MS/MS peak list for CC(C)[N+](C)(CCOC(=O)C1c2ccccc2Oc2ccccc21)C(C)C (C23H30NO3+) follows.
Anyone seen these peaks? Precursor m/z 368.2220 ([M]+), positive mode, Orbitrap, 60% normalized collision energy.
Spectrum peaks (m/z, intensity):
58.065 : 0.39; 100.112 : 0.18 <C6H14N+>; 181.065 : 1.00 <C13H9O+>
